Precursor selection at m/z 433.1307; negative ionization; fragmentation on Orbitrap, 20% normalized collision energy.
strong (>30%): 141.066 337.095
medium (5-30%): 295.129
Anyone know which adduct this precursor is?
[M+Cl]-
Chemical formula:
C19H27ClN2O5
What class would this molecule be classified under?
Hybrid peptides
Which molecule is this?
(S,S)-Valifenalate
Propose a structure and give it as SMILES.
COC(=O)CC(NC(=O)C(NC(=O)OC(C)C)C(C)C)c1ccc(Cl)cc1
